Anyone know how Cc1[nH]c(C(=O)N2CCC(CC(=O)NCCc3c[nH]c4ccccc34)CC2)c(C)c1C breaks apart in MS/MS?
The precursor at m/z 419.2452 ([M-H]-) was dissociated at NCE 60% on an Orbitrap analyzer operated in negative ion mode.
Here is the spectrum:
41.9980;7
44.9976;8
130.0659;2
141.1028;100
284.1767;54
